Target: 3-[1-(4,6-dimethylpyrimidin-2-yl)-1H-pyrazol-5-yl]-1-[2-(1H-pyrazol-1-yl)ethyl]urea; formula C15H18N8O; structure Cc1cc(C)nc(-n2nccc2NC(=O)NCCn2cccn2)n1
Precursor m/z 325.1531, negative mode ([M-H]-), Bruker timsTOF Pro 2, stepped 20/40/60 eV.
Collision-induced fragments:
108.0203 111 C4H2N3O-
122.0723 117 C6H8N3-
147.0674 25
171.0676 131 C9H7N4-
188.0947 999 C9H10N5-
216.1253 23
325.1534 65 C15H17N8O-
Collision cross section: 180.7
